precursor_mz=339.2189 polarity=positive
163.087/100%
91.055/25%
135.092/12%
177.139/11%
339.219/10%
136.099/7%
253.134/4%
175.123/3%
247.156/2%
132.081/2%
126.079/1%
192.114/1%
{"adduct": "[M+H]+", "candidate_formulas": "C19H31ClN2O (-2.6 ppm), C20H26N4O (+2.8 ppm), C16H34O5S (-3.2 ppm), C10H24F2N10O (+4.0 ppm); 24 CHNOPSFCl formulas within 10 ppm", "formula": "C20H26N4O", "smiles": "O=C(Cn1cnc2c1CCCC2)N1CCN(Cc2ccccc2)CC1", "instrument": "Bruker timsTOF Pro 2", "collision_energy": "40 eV", "ccs": "193.7"}
